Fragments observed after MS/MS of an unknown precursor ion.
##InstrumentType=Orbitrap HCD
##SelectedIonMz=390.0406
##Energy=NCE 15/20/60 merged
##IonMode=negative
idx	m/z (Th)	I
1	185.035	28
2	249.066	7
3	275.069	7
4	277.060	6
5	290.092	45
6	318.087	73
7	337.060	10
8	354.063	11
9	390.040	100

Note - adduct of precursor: [M-H]-
From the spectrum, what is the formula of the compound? C18H15Cl2N3O3
DBE: 12
Substructure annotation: amide, aniline nitrogen, benzene ring, aryl chloride
Identify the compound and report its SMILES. Cc1noc(C)c1-c1cc(Cl)c(Nc2ccccc2C(=O)NO)c(Cl)c1
